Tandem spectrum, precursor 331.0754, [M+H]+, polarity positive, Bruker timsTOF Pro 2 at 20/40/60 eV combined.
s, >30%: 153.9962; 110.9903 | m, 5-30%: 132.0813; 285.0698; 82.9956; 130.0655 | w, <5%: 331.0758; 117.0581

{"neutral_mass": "330.0674", "precursor_ion": "C16H15N2O4S+", "fragments": "285.0698 C15H13N2O2S+; 153.9962 C6H4NO2S+; 132.0813 C9H10N+; 130.0655 C9H8N+; 110.9903 C5H3OS+; 82.9956 C4H3S+", "neutral_losses": "CH2O2 (formic acid (or H2O + CO)) to 285.0698", "formula": "C16H14N2O4S", "rdbe": "11", "groups": "carboxylic acid, amide, benzene ring, thiophene", "smiles": "NC(=O)c1ccc(C(=O)N2Cc3ccccc3CC2C(=O)O)s1", "name": "2-(5-carbamoylthiophene-2-carbonyl)-1,2,3,4-tetrahydroisoquinoline-3-carboxylic acid"}
